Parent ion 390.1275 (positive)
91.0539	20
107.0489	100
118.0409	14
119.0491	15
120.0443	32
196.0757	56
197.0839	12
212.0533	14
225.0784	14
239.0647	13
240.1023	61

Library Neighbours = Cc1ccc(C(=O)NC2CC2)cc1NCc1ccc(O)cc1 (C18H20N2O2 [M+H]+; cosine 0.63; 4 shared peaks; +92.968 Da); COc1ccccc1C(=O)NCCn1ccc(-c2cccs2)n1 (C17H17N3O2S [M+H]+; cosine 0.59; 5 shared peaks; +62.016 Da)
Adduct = [M+H]+
Neutral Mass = 389.1198
Candidate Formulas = C22H19N3O2S (+1.1 ppm), C21H21ClFNO3 (+2.1 ppm), C13H25ClFN3O5S (+3.8 ppm); 66 CHNOPSFCl formulas within 5 ppm
Formula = C22H19N3O2S
Precursor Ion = C22H20N3O2S+
Fragments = 107.0489 C7H7O+, 91.0539 C7H7+
Rdbe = 15
Groups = methoxy, benzene ring
Smiles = COc1ccccc1-c1nc(=Nc2ccccc2)sn1-c1ccccc1OC
Instrument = Orbitrap ID-X
Collision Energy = 60% (normalized)
